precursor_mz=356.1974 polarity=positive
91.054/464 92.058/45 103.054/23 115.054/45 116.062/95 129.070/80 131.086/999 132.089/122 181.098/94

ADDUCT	[M+H]+
CANDIDATE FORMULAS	C15H28F3N3OS (-1.1 ppm), C20H25N3O3 (+1.5 ppm), C13H30N3O6P (+8.2 ppm); 45 CHNOPSFCl formulas within 10 ppm
FORMULA	C20H25N3O3
FRAGMENTS	181.098 C9H13N2O2+; 131.086 C10H11+; 129.070 C10H9+; 116.062 C9H8+; 91.054 C7H7+
DIAGNOSTIC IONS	91.054 = benzyl/tropylium
SMILES	C12(C)CN(CC(=O)NC(c3ccccc3)C3CC3)CC1(C)C(=O)NC2=O
INSTRUMENT	Bruker timsTOF Pro 2
COLLISION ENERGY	stepped 20/40/60 eV
CCS	192.1
